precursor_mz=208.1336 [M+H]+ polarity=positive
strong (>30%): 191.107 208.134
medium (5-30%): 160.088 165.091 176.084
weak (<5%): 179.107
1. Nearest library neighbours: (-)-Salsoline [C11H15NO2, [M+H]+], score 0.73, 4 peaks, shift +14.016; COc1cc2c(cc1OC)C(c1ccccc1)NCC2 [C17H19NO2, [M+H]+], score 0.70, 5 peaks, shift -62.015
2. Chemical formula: C12H17NO2
3. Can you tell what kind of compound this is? Organoheterocyclic compounds / Tetrahydroisoquinolines
4. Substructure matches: methoxy; secondary amine; benzene ring
5. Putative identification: Salsolidine
6. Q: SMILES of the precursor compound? COc1cc2c(cc1OC)C(C)NCC2
7. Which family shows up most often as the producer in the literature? Fabaceae
8. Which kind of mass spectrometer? Orbitrap ID-X
9. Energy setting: NCE 20
